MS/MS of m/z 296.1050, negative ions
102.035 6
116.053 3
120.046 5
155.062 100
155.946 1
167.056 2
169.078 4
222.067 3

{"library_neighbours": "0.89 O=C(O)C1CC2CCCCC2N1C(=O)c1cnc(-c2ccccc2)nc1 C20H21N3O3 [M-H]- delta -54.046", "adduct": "[M-H]-", "candidate_formulas": "C10H21Cl2N5O (-0.1 ppm), C16H15N3O3 (+3.1 ppm), C11H21F2N3S2 (-7.5 ppm), C11H15F4N3O2 (+7.5 ppm); 32 CHNOPSFCl formulas within 10 ppm", "formula": "C16H15N3O3", "fragments": "155.062 C10H7N2-", "smiles": "O=C(O)C1CCCN1C(=O)c1cnc(-c2ccccc2)nc1", "instrument": "Bruker timsTOF Pro 2", "collision_energy": "60 eV", "ccs": "175.4"}
